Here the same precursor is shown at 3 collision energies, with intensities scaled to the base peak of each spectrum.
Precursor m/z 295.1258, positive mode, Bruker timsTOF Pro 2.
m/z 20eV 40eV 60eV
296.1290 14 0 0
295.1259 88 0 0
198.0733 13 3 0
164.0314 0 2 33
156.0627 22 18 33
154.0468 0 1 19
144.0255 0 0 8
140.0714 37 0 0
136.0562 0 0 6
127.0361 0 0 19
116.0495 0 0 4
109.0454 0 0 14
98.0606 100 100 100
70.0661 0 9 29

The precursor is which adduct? [M+H]+. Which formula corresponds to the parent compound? C15H16F2N2O2. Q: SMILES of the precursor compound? c1c(F)cc(F)c2c1N(C(=O)CC1CCCC(=O)N1)CC2.
